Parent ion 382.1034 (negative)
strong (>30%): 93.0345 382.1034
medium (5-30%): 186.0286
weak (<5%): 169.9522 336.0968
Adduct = [M+HCOO]-
Formula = C16H14F3N3O2
Fragments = 336.0968 C16H13F3N3O2-, 186.0286 C7H3F3N3-, 93.0345 C6H5O-
Smiles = c1cccc(OCC(O)Cn2nc(C(F)(F)F)c3cnccc32)c1
Instrument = Bruker timsTOF Pro 2
Collision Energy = 20/40/60 eV combined
Ccs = 181.7
